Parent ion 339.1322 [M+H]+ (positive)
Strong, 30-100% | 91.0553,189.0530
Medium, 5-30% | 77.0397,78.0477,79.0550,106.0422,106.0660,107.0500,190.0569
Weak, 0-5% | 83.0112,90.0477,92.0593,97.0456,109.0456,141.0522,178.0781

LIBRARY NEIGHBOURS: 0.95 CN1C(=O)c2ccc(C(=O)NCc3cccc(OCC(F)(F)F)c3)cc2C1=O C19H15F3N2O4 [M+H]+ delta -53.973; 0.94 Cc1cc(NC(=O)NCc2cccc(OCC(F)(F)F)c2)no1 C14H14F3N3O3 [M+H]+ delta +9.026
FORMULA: C17H17F3N2O2
SMILES: NC(=O)C(NCc1cccc(OCC(F)(F)F)c1)c1ccccc1
INSTRUMENT: Bruker timsTOF Pro 2
COLLISION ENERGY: 60 eV
CCS: 177.2
